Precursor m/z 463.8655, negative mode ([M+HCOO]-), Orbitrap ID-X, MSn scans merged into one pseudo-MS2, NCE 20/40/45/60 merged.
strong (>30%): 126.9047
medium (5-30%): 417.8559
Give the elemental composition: C12H7I2N. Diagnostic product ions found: 126.9047 = iodide. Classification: Organoheterocyclic compounds > Indoles and derivatives. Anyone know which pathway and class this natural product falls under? Alkaloids > Tryptophan alkaloids > Carbazole alkaloids. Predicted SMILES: Ic1ccc2[nH]c3ccc(I)cc3c2c1. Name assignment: 3,6-Diiodo-9H-carbazole.
